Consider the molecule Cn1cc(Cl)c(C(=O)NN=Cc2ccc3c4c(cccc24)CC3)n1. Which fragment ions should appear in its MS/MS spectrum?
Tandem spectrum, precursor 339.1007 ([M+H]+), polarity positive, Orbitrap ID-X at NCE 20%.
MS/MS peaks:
+++ above 30% of base peak | 143.0006 [C5H4ClN2O+] / 160.0271 [C5H7ClN3O+] / 180.0808 [C13H10N+] / 339.1006 [C18H16ClN4O+]
+ below 5% | 185.0225 [C6H6ClN4O+]
